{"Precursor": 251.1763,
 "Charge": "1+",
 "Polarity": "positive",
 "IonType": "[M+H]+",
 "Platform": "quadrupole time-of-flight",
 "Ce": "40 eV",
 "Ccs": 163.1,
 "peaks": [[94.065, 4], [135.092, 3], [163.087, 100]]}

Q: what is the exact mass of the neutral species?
250.1681
What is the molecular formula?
C14H22N2O2
Structure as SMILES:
Cc1nc(C(=O)OCC(C)(C)C)c2n1CCCC2
Identified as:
2,2-dimethylpropyl 3-methyl-5H,6H,7H,8H-imidazo[1,5-a]pyridine-1-carboxylate
